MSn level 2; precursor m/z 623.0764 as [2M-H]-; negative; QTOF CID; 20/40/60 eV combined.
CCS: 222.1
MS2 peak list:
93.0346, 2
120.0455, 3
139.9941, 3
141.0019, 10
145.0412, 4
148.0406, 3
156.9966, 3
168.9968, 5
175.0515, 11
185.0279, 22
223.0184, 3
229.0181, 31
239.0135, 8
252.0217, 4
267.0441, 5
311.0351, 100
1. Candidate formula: C12H12N2O6S
2. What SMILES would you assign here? CCOc1ccc(S(=O)(=O)Nc2cnoc2)cc1C(=O)O
3. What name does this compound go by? 2-ethoxy-5-[(1,2-oxazol-4-yl)sulfamoyl]benzoic acid
